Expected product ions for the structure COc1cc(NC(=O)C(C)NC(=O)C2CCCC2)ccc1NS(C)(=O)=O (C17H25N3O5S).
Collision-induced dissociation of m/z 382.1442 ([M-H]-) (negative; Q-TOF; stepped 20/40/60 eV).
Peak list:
63.9628, 24;
78.9862, 100;
121.0416, 13;
122.0493, 4;
149.0367, 12;
289.1442, 15;
367.1213, 3;
382.1449, 90
